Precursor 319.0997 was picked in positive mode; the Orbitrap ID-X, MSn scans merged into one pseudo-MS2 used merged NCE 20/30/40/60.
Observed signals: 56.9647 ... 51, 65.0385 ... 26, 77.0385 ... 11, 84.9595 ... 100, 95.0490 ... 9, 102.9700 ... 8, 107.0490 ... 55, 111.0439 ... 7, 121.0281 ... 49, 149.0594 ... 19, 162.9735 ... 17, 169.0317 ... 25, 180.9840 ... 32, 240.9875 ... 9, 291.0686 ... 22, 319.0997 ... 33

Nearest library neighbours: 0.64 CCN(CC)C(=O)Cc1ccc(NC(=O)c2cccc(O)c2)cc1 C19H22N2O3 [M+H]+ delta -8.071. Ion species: [M+H]+. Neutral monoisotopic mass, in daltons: 318.0926. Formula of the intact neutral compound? C17H18O4S. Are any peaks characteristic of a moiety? 77.0385 = phenyl. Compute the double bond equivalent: 9. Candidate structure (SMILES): c1cc(C(=O)Cc2ccc(S(C)(=O)=O)cc2)ccc1OCC.
